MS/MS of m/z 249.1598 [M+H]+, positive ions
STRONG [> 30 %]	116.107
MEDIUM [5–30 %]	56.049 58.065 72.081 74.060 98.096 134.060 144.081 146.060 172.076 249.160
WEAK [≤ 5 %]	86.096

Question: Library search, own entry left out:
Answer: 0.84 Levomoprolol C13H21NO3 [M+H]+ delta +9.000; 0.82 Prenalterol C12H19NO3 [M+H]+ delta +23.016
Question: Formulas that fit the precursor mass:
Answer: C14H20N2O2 (+0.2 ppm), C7H20N8S (-2.6 ppm), C9H21ClN6 (+3.6 ppm), C11H21FN2O3 (-4.4 ppm)
Question: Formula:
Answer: C14H20N2O2
Question: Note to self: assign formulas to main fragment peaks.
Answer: 172.076 C11H10NO+; 116.107 C6H14NO+; 72.081 C4H10N+
Question: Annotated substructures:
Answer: alcohol, secondary amine, benzene ring, indole
Question: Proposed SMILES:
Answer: c1cc(OCC(O)CNC(C)C)c2cc[nH]c2c1
Question: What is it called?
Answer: pindolol
Question: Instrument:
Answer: Orbitrap ID-X
Question: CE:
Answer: 30% (normalized)
